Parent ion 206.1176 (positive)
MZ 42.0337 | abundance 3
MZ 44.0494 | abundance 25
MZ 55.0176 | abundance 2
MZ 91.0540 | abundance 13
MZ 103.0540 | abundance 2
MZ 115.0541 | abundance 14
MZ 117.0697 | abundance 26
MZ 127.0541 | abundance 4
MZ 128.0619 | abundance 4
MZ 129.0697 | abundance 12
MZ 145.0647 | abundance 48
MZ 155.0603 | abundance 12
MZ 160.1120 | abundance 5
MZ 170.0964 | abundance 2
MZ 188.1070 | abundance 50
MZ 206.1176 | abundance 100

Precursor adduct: [M+H]+. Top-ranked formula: C12H15NO2. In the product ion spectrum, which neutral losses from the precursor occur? H2O (water) to 188.1070; CH2O2 (formic acid (or H2O + CO)) to 160.1120. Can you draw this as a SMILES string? CN1CC(C(=O)O)C(c2ccccc2)C1. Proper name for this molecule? 1-methyl-4-phenylpyrrolidine-3-carboxylic acid. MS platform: Orbitrap ID-X. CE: merged NCE 20/30/60.
